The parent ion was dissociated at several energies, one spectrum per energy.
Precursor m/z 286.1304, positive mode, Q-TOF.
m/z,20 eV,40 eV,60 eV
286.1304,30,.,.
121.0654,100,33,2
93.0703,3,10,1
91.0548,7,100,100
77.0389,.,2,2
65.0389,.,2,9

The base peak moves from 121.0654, C8H9O+, at the lowest energy to 91.0548, C7H7+, at the highest.
Ionization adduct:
[M+H]+
Write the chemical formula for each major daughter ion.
121.0654 C8H9O+; 93.0703 C7H9+; 91.0548 C7H7+
Candidate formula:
C14H15N5O2
Proposed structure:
COc1ccccc1CN(C)c1nc(=O)c2cn[nH]c2[nH]1
Structure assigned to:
6-{[(2-methoxyphenyl)methyl](methyl)amino}-1H,4H,7H-pyrazolo[3,4-d]pyrimidin-4-one
